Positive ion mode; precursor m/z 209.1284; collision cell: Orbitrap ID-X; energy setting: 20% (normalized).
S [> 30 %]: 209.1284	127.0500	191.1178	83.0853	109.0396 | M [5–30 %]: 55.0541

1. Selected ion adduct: [M+H]+
2. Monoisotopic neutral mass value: 208.1212
3. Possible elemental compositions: C11H16N2O2 (-0.3 ppm), C6H17ClN6 (+3.9 ppm)
4. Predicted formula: C11H16N2O2
5. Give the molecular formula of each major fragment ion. 191.1178 C11H15N2O+; 127.0500 C5H7N2O2+; 109.0396 C5H5N2O+; 83.0853 C6H11+; 55.0541 C4H7+
6. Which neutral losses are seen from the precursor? H2O (water) to 191.1178
7. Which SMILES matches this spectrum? Cc1cc(C(=O)O)nn1C1CCCCC1
